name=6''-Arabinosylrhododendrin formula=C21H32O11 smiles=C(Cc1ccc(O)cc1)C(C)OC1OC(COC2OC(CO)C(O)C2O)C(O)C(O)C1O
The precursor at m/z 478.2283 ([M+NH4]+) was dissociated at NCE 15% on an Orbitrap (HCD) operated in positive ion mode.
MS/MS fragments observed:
```text
85.028 / 0.099 "C4H5O2+"
107.049 / 0.534 "C7H7O+"
127.039 / 0.102 "C6H7O3+"
133.050 / 0.186 "C5H9O4+"
145.050 / 0.249 "C6H9O4+"
149.096 / 1.000 "C10H13O+"
150.076 / 0.172
163.060 / 0.184 "C6H11O5+"
173.097 / 0.130 "C12H13O+"
191.107 / 0.092 "C12H15O2+"
209.118 / 0.136 "C12H17O3+"
215.107 / 0.324 "C14H15O2+"
233.118 / 0.351 "C14H17O3+"
245.118 / 0.133 "C15H17O3+"
257.118 / 0.240 "C16H17O3+"
259.082 / 0.215 "C11H15O7+"
275.128 / 0.485 "C16H19O4+"
293.139 / 0.131 "C16H21O5+"
295.103 / 0.273 "C11H19O9+"
329.160 / 0.458 "C16H25O7+"
```
